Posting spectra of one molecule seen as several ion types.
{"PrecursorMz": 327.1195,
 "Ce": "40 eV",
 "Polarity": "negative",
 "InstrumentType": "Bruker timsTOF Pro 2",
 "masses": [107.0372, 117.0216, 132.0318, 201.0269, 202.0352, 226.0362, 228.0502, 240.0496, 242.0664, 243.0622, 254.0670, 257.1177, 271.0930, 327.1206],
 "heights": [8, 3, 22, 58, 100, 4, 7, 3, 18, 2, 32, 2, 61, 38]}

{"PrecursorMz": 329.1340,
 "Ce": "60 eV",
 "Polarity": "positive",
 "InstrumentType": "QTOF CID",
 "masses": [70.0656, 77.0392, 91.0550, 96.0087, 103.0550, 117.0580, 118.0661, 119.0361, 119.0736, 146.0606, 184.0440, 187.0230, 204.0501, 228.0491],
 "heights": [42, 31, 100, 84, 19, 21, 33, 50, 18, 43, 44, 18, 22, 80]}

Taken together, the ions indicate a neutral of 328.1268 from 327.1195 as [M-H]-, 328.1267 from 329.1340 as [M+H]+.
Which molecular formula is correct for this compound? C13H15F3N6O. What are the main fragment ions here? from the [M+H]+ precursor, 228.0491 C8H5F3N5+; 204.0501 C6H5F3N5+; 187.0230 C6H2F3N4+; 70.0656 C4H8N+. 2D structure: c12nc(C(F)(F)F)nc(NC3CCN(C(=O)CC)C3)c1nc[nH]2.
